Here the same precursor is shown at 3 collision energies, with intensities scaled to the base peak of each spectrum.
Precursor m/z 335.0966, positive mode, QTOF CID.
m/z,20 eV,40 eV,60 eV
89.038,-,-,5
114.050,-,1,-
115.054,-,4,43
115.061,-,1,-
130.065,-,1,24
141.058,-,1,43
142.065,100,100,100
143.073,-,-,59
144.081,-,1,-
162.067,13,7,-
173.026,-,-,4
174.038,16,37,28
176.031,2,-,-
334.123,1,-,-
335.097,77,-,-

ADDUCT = [M+H]+
FORMULA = C18H14N4OS
SMILES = Oc1ccccc1-c1nnc(SCc2ccc3ncccc3c2)[nH]1
